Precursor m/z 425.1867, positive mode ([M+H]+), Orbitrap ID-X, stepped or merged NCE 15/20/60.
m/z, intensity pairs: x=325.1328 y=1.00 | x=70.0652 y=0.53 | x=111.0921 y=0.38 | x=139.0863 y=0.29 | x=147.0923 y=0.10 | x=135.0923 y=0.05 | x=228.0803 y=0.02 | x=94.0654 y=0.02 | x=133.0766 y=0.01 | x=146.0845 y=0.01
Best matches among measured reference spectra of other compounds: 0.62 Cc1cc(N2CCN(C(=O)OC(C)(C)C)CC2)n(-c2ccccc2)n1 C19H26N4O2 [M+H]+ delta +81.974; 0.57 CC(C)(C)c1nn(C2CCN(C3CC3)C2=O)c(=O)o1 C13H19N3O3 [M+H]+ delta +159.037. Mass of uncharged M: 424.1780. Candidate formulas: C17H30F5O4P (-1.8 ppm), C19H28N4O5S (+3.3 ppm), C14H26ClF5N6O (+4.1 ppm), C13H26F5N6O2P (+4.5 ppm); 78 CHNOPSFCl formulas within 5 ppm. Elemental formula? C19H28N4O5S. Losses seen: C5H8O2 (a Boc group, as isobutene + CO2) to 325.1328. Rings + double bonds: 8. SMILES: CN1c2ccccc2N(CCNC(=O)C2CCCN2C(=O)OC(C)(C)C)S1(=O)=O.
